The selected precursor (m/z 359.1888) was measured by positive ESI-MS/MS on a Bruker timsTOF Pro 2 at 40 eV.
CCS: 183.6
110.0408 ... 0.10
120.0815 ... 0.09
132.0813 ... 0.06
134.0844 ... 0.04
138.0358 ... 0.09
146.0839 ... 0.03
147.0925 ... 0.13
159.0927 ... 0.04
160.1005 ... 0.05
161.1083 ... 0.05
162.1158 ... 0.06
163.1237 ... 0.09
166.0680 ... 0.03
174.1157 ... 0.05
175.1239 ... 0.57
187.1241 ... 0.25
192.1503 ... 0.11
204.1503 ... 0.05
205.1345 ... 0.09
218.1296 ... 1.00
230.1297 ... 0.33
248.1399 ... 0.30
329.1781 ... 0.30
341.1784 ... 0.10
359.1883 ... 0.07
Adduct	[M+H]+
Candidate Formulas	C19H23FN4O2 (+2.8 ppm), C12H20F2N10O (+7.2 ppm), C22H30S2 (+7.3 ppm); 59 CHNOPSFCl formulas within 10 ppm
Formula	C19H23FN4O2
Fragments	341.1784 C19H22FN4O+; 329.1781 C18H22FN4O+; 248.1399 C13H18N3O2+; 174.1157 C11H14N2+; 138.0358 C7H5FNO+; 134.0844 C8H10N2+; 132.0813 C9H10N+; 110.0408 C6H5FN+
Rdbe	10
Groups	amide; pyridine; imidazole; aryl fluoride
Smiles	CCn1cnc2c1CCN(C(=O)Cc1ccc(F)cn1)C21CCOCC1
